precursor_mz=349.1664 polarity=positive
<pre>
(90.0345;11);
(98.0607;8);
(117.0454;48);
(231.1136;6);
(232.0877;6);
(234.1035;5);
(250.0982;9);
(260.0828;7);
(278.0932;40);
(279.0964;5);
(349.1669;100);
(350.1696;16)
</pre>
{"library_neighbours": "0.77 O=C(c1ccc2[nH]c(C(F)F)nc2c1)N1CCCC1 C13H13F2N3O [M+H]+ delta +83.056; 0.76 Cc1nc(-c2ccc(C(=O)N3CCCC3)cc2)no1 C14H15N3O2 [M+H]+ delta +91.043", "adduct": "[M+H]+", "candidate_formulas": "C11H22FN8O2P (+1.1 ppm), C20H20N4O2 (+1.4 ppm), C16H28O6S (-4.4 ppm), C17H24N4O2S (-8.3 ppm), C18H30Cl2O2 (-9.1 ppm); 62 CHNOPSFCl formulas within 10 ppm", "formula": "C20H20N4O2", "precursor_ion": "C20H21N4O2+", "fragments": "278.0932 C16H12N3O2+, 250.0982 C15H12N3O+, 117.0454 C7H5N2+, 98.0607 C5H8NO+, 90.0345 C6H4N+", "smiles": "Cc1nc(C(=O)Nc2cccc(C(=O)N3CCCC3)c2C)ccc1C#N", "instrument": "Bruker timsTOF Pro 2", "collision_energy": "stepped 20/40/60 eV", "ccs": "193.2"}
